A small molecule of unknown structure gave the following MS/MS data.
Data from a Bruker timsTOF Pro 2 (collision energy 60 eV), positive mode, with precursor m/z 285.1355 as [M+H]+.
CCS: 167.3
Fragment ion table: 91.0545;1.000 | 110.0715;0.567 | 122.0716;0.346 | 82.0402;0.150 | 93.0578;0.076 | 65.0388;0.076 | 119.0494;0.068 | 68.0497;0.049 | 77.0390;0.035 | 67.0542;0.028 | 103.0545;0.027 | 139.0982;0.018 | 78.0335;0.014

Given [M+H]+, one obtains M = 285.1355 - 1.0073 = 284.1282 Da.
26 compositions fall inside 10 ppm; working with C15H16N4O2 (+3.2 ppm; RDBE 10).
Can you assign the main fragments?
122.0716 C6H8N3+, loss of C9H9NO2
119.0494 C8H7O+, loss of C7H10N4O
110.0715 C5H8N3+, loss of C10H9NO2
91.0545 C7H7+, loss of C8H10N4O2; benzyl/tropylium
82.0402 C3H4N3+, loss of C12H13NO2
68.0497 C4H6N+, loss of C11H11N3O2
65.0388 C5H5+, loss of C10H12N4O2
Substructure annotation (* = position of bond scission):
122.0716 *Cc1nnc2n1CCC2
119.0494 *C1Cc2ccccc2O1
110.0715 *c1nnc2n1CCC2
91.0545 *Cc1ccccc1*
Structure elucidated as O=C(NCc1nnc2n1CCC2)C1Cc2ccccc2O1; its formula is C15H16N4O2.
